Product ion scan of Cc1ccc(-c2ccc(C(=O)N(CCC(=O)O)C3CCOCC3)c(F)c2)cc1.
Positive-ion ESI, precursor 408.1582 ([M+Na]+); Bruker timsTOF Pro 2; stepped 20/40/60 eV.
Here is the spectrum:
MZ 165.0706 h 38 / MZ 170.0550 h 41 / MZ 178.0848 h 147 ann C8H13NNaO2+ / MZ 213.0713 h 808 ann C14H10FO+ / MZ 253.0593 h 28 / MZ 253.0650 h 31 / MZ 368.1648 h 468 ann C22H23FNO3+ / MZ 369.1746 h 53 ann C22H24FNO3+ / MZ 408.1595 h 999 ann C22H24FNNaO4+
CCS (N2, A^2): 206.4
